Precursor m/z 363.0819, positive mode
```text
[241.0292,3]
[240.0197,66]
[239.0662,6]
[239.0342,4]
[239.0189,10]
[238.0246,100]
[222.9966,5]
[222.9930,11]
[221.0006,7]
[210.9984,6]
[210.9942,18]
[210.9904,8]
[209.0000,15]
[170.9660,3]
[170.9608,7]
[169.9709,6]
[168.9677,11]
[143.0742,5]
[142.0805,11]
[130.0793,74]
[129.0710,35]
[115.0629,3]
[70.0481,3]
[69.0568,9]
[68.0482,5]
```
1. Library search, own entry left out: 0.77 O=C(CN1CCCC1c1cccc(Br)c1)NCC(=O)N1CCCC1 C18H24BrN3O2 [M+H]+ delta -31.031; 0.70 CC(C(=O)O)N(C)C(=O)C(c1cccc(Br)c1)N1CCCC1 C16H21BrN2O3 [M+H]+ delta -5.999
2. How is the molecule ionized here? [M+H]+
3. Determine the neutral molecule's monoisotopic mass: 362.0742
4. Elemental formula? C16H19BrN4O
5. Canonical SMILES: Brc1cccc(C2CCCN2Cc2nnc3n2CCOC3)c1
6. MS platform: Bruker timsTOF Pro 2
7. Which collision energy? 40 eV
8. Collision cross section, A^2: 249.8
